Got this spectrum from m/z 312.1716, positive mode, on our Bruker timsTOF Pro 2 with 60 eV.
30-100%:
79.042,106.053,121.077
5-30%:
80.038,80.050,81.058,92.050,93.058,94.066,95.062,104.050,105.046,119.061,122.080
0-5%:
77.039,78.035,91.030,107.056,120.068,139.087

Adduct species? [M+H]+
What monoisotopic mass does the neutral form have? 311.1634
What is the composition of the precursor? C18H22N3O2+
Key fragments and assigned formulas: 121.077 C7H9N2+, 106.053 C6H6N2+, 94.066 C6H8N+, 93.058 C6H7N+, 79.042 C5H5N+
Give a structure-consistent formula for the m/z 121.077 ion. C7H9N2+
What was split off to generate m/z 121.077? C11H13NO2
Identify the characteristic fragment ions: 77.039 = phenyl
Which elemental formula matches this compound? C18H21N3O2
Rings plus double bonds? 10
Identify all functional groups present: amide, aniline nitrogen, benzene ring, pyridine
Annotation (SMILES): CCC1CN(C(=O)c2cc(N(C)C)ccn2)c2ccccc2O1
Name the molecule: 2-(2-ethyl-3,4-dihydro-2H-1,4-benzoxazine-4-carbonyl)-N,N-dimethylpyridin-4-amine
